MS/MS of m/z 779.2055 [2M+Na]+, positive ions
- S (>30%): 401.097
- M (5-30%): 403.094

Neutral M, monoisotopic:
378.1072
Q: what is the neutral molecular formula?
C18H22N2O3S2
MS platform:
Bruker timsTOF Pro 2
Which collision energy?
60 eV
Collision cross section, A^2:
276.6
